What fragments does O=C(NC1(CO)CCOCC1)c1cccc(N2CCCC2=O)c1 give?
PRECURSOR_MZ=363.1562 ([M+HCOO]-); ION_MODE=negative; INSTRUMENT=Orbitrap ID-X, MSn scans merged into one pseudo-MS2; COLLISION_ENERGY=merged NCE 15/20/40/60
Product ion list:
mz <- c(317.1507, 44.9977, 160.0766, 41.9983, 203.0824, 287.1399, 315.1348, 257.1293, 132.0819, 98.0611, 84.0455, 204.0665, 202.0871, 299.1399, 188.0716)
abundance <- c(1.00, 0.23, 0.20, 0.16, 0.15, 0.09, 0.09, 0.05, 0.05, 0.04, 0.03, 0.03, 0.02, 0.02, 0.02)
